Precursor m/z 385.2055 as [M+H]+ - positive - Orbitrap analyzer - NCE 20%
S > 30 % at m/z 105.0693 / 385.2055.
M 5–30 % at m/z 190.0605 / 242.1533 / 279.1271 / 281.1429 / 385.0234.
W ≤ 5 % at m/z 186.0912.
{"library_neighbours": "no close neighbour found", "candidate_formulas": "C21H28N4OS (-0.4 ppm), C20H30ClFN2O2 (+0.6 ppm), C18H34F2O2S2 (+3.6 ppm), C16H23F3N8 (-4.0 ppm), C12H29ClN8O4 (-4.7 ppm); 32 CHNOPSFCl formulas within 5 ppm", "formula": "C21H28N4OS", "precursor_ion": "C21H29N4OS+", "fragments": "281.1429 C13H21N4OS+, 279.1271 C13H19N4OS+, 105.0693 C8H9+", "rdbe": "10", "smiles": "Cc1ccc(CN(Cc2cc(=O)n3nc(C(C)C)sc3n2)CC(C)C)cc1"}
